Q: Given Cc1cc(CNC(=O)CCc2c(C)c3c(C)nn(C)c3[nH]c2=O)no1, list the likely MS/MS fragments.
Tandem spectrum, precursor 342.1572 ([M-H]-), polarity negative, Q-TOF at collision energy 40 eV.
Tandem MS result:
DOMINANT (> 30 %): 230.094, 215.070, 202.099, 188.083, 82.030
INTERMEDIATE (5–30 %): 264.125, 228.077, 227.095, 200.047, 111.057
MINOR (≤ 5 %): 306.135, 229.109, 187.076, 176.083, 174.068, 84.046
Collision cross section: 182.7
